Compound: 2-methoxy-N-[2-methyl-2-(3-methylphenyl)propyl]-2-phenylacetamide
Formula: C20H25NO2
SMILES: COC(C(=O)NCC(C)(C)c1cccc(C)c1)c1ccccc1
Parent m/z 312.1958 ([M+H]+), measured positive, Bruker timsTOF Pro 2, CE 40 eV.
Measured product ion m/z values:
72.082 : 4 <C4H10N+>, 77.039 : 3 <C6H5+>, 79.055 : 11 <C6H7+>, 91.055 : 5 <C7H7+>, 105.070 : 100 <C8H9+>, 106.066 : 62 <C7H8N+>, 119.086 : 9 <C9H11+>, 121.065 : 2 <C8H9O+>, 133.102 : 5 <C10H13+>, 134.061 : 2 <C8H8NO+>, 147.118 : 6 <C11H15+>, 165.070 : 4, 166.078 : 14, 181.102 : 21, 246.128 : 3 <C18H16N+>, 252.175 : 3 <C18H22N+>
